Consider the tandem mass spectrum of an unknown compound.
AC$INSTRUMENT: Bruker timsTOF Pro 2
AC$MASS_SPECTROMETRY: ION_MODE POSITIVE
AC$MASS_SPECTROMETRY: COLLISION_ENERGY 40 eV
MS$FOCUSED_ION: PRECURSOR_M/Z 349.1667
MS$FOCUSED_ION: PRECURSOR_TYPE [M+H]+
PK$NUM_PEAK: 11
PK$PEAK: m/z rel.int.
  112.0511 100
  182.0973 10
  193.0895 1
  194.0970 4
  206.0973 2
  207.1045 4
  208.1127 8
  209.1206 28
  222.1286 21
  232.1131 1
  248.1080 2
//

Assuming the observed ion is [M+H]+, M is 349.1667 - 1.0073 = 348.1594 Da.
61 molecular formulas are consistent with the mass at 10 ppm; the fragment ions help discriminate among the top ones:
C11H22FN8O2P +2.0 ppm, 100%
C20H20N4O2 +2.3 ppm, 100%
C10H18F2N10O2 +3.4 ppm, 100%
C12H24N6O4S +4.2 ppm, 100%
C13H17FN10O +6.7 ppm, 100%
Tie-break: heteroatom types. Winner C20H20N4O2 (+2.3 ppm, RDBE 13); runner-up C10H18F2N10O2 needs more element kinds.
MS2 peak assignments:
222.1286 C16H16N+, loss of C4H5N3O2
209.1206 C15H15N+, loss of C5H6N3O2
208.1127 C15H14N+, loss of C5H7N3O2
182.0973 C13H12N+, loss of C7H9N3O2
112.0511 C4H6N3O+, loss of C16H15NO
Annotation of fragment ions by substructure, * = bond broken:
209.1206 *N1CCCc2cc(-c3ccccc3)ccc21
208.1127 *N1CCCc2cc(-c3ccccc3)ccc21
112.0511 *Cn1ncn(C)c1=O
Our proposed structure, Cn1cnn(CC(=O)N2CCCc3cc(-c4ccccc4)ccc32)c1=O, matches the formula C20H20N4O2.
